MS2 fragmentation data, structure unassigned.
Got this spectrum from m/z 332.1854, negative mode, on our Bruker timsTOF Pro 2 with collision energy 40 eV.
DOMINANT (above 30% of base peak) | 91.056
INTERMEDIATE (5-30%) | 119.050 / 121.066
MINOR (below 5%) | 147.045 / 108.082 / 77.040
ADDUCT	[M-H]-
FORMULA	C19H27NO4
SMILES	CCOC1CC(NC(=O)Cc2ccccc2CO)C12CCOCC2
